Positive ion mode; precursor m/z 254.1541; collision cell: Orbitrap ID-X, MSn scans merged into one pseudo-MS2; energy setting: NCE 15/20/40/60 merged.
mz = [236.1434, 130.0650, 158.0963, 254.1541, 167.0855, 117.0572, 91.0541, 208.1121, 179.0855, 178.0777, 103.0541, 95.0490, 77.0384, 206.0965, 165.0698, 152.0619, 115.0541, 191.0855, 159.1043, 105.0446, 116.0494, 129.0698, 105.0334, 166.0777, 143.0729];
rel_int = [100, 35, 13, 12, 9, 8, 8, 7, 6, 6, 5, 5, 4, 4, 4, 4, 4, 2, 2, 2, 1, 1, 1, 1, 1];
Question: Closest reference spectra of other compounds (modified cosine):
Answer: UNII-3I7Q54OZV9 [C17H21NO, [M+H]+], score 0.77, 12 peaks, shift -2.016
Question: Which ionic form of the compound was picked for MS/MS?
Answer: [M+H]+
Question: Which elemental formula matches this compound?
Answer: C17H19NO
Question: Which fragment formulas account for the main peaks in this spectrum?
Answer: 236.1434 C17H18N+; 208.1121 C15H14N+; 179.0855 C14H11+; 167.0855 C13H11+; 158.0963 C11H12N+; 130.0650 C9H8N+; 117.0572 C8H7N+; 91.0541 C7H7+
Question: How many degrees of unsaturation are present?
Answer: 9
Question: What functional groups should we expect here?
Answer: alcohol, secondary amine, benzene ring, pyrrolidine
Question: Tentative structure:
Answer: OC(c1ccccc1)(c1ccccc1)C1CCCN1
